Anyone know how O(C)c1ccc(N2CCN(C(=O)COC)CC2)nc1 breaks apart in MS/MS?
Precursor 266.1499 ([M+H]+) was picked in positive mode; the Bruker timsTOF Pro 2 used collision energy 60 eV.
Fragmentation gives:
- INTENSE (above 30% of base peak): 106.0530; 108.0449; 108.0689; 134.0842; 136.0636; 137.0712; 151.0873
- MODERATE (5-30%): 80.0503; 93.0215; 107.0610; 119.0614; 149.0688
